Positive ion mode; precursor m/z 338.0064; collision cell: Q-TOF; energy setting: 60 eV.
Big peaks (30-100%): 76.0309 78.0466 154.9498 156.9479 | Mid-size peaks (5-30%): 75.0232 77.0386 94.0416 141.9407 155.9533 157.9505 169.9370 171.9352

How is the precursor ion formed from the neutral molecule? [M+H]+. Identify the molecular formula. C11H16BrNO4S. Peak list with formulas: 154.9498 C6H4Br+; 78.0466 C6H6+; 77.0386 C6H5+; 76.0309 C6H4+; 75.0232 C6H3+. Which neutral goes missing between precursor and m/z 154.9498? C5H13NO4S. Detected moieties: alcohol; methoxy; sulfonamide; benzene ring; aryl bromide. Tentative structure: CCC(CO)NS(=O)(=O)c1cc(Br)ccc1OC.
